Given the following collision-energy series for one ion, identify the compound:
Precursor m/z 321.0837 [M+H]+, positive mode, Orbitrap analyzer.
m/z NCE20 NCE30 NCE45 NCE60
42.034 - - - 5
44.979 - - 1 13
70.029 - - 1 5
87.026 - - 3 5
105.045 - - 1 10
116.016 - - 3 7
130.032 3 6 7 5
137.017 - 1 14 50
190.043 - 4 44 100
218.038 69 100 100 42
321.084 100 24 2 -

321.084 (C14H17N4OS2+) dominates at low energy and 190.043 (C9H8N3S+) at high energy.
{"formula": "C14H16N4OS2", "smiles": "c1cccc(Nc2nc(C)c(C(=O)N3CCSCC3)s2)n1", "name": "N-[4-METHYL-5-(THIOMORPHOLINE-4-CARBONYL)-1,3-THIAZOL-2-YL]PYRIDIN-2-AMINE"}
